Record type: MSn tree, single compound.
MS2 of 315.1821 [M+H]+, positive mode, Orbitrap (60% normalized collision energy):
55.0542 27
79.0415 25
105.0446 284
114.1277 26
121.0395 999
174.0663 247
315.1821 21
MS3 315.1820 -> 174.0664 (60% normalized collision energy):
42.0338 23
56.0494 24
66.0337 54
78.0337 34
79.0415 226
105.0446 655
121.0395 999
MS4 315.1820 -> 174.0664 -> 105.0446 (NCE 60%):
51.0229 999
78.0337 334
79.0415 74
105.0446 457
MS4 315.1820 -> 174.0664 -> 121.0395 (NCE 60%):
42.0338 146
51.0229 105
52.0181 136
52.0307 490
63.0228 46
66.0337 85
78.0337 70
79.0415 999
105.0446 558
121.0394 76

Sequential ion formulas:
C17H23N4O2+ -(C8H15NO)-> C9H8N3O+ -(C3H3N)-> C6H5N2O+
Question: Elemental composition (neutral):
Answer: C17H22N4O2
Question: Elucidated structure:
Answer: c1cc(-c2noc(CCC(=O)N3CCC(C)(C)CC3)n2)ccn1
